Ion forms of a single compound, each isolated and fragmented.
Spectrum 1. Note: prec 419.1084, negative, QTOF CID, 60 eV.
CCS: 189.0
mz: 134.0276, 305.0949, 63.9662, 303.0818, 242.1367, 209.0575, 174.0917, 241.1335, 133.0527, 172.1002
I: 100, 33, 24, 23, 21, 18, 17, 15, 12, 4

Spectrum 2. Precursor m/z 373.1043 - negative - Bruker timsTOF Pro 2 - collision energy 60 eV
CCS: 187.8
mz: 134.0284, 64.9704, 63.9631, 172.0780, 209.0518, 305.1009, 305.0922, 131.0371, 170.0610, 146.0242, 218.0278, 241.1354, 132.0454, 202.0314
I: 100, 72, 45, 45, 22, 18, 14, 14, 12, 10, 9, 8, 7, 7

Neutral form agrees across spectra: 374.1102 from 419.1084 as [M+HCOO]-, 374.1116 from 373.1043 as [M-H]-.
- Top-ranked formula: C16H20F2N2O4S
- What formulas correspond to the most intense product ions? from the [M-H]- precursor, 218.0278 C11H8NO2S-; 170.0610 C11H8NO-; 134.0284 C4H8NO2S-; 64.9704 HO2S-; 63.9631 O2S-
- 2D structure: O=C(c1cccc(S(=O)(=O)NCC2CC2)c1)N1CCC(OC(F)F)C1
